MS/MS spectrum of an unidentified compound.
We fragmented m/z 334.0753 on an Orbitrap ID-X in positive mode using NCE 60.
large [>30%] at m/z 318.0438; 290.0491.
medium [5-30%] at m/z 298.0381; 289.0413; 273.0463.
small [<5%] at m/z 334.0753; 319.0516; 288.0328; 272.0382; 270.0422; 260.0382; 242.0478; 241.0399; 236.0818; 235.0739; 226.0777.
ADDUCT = [M+H]+
FRAGMENTS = 319.0516 C15H11ClFN3O2+; 318.0438 C15H10ClFN3O2+; 298.0381 C15H9ClN3O2+; 290.0491 C14H10ClFN3O+; 270.0422 C14H9ClN3O+
NEUTRAL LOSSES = CH3 (a methyl radical) to 319.0516
FORMULA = C16H13ClFN3O2
CLASS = Benzodiazines
SMILES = COc1cc2ncnc(Nc3ccc(Cl)cc3F)c2cc1OC
